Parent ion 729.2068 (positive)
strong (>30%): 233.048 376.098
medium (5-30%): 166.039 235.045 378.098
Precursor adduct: [2M+Na]+
Which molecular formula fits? C20H19NO3S
Write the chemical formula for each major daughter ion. 376.098 C20H19NNaO3S+; 166.039 C10H7NaO+
Suggested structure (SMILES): O=C(c1ccc(COc2ccc3ccccc3c2)o1)N1CCSCC1
Instrument: Bruker timsTOF Pro 2
CE: 60 eV
CCS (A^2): 258.0
